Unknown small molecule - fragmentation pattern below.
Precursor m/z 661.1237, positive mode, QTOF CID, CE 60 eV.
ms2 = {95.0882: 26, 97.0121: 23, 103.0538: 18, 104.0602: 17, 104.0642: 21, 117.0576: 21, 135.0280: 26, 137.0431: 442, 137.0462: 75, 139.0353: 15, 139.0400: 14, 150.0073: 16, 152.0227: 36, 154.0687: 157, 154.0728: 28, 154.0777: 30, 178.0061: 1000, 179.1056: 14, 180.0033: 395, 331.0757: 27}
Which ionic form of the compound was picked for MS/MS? [2M+H]+
Can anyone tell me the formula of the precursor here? C34H31Cl2N4O2S2+
MS2 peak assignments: 178.0061 C9H5ClNO+; 154.0687 C8H12NS+; 137.0431 C8H9S+
What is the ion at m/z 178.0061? C9H5ClNO+
Top-ranked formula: C17H15ClN2OS
Rings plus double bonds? 11
Name: 3-chloro-2-{3-[(thiophen-3-yl)methyl]azetidine-1-carbonyl}-1H-indole
Write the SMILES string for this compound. C(c1ccsc1)C1CN(C(=O)c2[nH]c3ccccc3c2Cl)C1
